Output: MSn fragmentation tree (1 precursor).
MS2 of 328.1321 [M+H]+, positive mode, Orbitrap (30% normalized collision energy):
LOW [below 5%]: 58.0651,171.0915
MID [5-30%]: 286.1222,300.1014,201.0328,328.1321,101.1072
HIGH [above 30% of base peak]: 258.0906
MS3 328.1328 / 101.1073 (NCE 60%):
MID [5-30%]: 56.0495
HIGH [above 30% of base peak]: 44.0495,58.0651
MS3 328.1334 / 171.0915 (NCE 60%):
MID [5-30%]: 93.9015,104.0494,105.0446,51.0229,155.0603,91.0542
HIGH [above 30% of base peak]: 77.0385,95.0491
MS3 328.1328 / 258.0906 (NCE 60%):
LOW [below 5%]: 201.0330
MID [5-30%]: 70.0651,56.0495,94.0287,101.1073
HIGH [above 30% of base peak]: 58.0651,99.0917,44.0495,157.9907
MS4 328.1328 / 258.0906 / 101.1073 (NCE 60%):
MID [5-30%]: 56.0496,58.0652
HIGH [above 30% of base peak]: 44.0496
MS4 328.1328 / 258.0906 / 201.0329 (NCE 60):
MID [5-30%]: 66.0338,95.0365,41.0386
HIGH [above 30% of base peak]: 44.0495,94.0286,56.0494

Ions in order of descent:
C14H22N3O4S+, minus C9H9NO4S gives C5H13N2+
C14H22N3O4S+, minus C4H6O gives C10H16N3O3S+, minus C5H3NO3S gives C5H13N2+
C14H22N3O4S+, minus C4H6O gives C10H16N3O3S+, minus C3H7N gives C7H9N2O3S+
- Which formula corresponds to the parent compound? C14H21N3O4S
- Output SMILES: CCOc1ccncc1S(=O)(=O)N1CCCN(C(C)=O)CC1
